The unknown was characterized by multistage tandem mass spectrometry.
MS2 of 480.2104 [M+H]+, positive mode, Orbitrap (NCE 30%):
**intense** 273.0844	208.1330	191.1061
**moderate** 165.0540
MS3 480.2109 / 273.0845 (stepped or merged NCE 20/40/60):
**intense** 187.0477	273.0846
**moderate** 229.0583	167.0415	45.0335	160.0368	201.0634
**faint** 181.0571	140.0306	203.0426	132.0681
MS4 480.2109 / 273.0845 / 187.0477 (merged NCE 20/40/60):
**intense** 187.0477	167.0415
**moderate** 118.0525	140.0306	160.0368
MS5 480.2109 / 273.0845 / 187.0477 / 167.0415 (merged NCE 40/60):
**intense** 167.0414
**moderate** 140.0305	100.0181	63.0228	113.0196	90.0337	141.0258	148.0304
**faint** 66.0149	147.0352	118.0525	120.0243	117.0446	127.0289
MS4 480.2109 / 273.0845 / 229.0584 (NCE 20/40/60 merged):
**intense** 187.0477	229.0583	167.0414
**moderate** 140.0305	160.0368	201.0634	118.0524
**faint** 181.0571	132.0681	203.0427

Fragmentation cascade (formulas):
C24H29F3N3O4+, minus C12H17NO2 gives C12H12F3N2O2+, minus C4H6O2 gives C8H6F3N2+, minus FH gives C8H5F2N2+
C24H29F3N3O4+, minus C12H17NO2 gives C12H12F3N2O2+, minus C2H4O gives C10H8F3N2O+
formula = C24H28F3N3O4
smiles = COc1ccc(C2CCCN2C(=O)Nc2cc(C(F)(F)F)ccc2N2CCOCC2)cc1OC
